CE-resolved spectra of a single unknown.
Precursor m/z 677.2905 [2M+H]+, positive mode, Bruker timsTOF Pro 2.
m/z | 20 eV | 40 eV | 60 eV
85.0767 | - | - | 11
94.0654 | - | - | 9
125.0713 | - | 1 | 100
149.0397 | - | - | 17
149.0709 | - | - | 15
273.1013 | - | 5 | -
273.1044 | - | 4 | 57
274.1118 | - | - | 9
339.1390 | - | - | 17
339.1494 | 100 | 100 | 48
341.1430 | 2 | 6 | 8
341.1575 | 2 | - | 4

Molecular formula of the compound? C15H22N4O3S
Deduced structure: O=S(=O)(c1cnn2c1OCCC2)N1CCN(C23CC(C2)C3)CC1
Record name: 1-{bicyclo[1.1.1]pentan-1-yl}-4-{5H,6H,7H-pyrazolo[3,2-b][1,3]oxazine-3-sulfonyl}piperazine
